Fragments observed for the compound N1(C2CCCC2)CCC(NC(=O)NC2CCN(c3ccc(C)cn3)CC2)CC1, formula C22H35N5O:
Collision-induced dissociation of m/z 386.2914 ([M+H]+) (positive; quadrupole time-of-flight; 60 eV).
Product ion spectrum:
84.0819	64	C5H10N+
92.0499	13	C6H6N+
121.0767	100	C7H9N2+
127.0878	36	C6H11N2O+
147.0921	26	C9H11N2+
175.1229	24	C11H15N2+
195.1493	30	C11H19N2O+
218.1288	22	C12H16N3O+
Ion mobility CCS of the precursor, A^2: 205.5
